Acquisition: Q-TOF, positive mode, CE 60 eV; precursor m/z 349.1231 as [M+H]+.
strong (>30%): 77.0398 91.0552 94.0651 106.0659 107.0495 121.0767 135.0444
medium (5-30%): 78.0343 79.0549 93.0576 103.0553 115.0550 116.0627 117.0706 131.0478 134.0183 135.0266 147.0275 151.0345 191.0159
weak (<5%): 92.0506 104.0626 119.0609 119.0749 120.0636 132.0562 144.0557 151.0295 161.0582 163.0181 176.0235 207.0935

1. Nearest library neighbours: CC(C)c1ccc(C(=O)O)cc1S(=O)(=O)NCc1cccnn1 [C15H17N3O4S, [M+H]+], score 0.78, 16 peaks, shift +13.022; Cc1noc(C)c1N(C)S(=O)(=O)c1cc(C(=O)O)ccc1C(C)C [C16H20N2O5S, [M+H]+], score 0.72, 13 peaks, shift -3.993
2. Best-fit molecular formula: C17H20N2O4S
3. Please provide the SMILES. CC(C)c1ccc(C(=O)O)cc1S(=O)(=O)NCc1cc(C)ccn1
